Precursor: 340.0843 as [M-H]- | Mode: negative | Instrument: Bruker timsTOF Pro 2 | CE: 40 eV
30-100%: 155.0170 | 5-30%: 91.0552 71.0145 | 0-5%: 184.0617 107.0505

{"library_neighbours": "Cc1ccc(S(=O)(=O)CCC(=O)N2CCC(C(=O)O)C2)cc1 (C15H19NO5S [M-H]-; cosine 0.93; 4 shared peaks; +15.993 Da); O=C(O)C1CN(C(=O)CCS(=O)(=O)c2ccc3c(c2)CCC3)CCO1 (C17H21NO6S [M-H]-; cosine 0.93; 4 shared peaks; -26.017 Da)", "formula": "C15H19NO6S", "smiles": "Cc1ccc(S(=O)(=O)CCC(=O)N2CCOCC2C(=O)O)cc1"}
